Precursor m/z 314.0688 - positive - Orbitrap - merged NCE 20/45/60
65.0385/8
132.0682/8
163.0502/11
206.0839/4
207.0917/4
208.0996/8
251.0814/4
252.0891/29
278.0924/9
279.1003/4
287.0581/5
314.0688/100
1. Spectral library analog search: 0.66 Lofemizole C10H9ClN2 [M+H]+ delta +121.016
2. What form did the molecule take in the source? [M+H]+
3. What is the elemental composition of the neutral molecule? C16H12ClN3O2
4. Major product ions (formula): 279.1003 C16H13N3O2+; 278.0924 C16H12N3O2+
5. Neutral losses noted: Cl (a chlorine radical) to 279.1003, ClH (hydrogen chloride) to 278.0924
6. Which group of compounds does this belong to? Organoheterocyclic compounds > Azoles > Pyrazoles
7. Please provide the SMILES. Nc1c(-c2ccc(Cl)cc2)cnn1-c1ccc(C(=O)O)cc1
